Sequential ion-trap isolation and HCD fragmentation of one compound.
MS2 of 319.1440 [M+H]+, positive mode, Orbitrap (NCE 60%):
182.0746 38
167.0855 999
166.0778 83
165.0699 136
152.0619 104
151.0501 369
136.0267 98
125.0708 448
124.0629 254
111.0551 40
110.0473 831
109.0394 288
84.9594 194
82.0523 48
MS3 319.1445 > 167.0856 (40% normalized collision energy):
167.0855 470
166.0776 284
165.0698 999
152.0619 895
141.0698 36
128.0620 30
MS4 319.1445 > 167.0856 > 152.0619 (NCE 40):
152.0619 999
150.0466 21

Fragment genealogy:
C20H19N2O2+ -(C7H8N2O2)-> C13H11+ -(CH3)-> C12H8+
FORMULA	C20H18N2O2
SMILES	COc1ccc(NC(=O)C(c2ccccc2)c2ccccc2)cn1
